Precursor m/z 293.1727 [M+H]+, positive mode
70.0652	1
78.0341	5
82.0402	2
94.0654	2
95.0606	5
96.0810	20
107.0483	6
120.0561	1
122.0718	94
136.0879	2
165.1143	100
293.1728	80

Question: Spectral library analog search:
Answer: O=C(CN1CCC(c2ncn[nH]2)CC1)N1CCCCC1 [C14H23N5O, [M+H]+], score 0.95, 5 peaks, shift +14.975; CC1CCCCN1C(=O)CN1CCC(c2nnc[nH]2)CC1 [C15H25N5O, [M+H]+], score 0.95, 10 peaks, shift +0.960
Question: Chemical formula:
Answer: C13H20N6O2
Question: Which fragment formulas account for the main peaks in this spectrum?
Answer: 165.1143 C8H13N4+, 122.0718 C6H8N3+, 107.0483 C7H7O+, 96.0810 C6H10N+, 95.0606 C5H7N2+
Question: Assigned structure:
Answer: O=C1CN(C(=O)CN2CCC(c3nnc[nH]3)CC2)CCN1
Question: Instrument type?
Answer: Bruker timsTOF Pro 2
Question: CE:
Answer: 20/40/60 eV combined
Question: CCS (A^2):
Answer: 173.5
